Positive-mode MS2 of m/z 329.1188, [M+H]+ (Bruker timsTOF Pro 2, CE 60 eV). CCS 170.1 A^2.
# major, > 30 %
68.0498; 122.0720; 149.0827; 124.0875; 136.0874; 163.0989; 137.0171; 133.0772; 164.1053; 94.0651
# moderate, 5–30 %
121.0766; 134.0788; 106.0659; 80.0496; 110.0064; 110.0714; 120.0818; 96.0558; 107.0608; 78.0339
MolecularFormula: C15H16N6OS
Structure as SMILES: N#Cc1ccsc1NC(=O)CN1CCn2c(nnc2C2CC2)C1
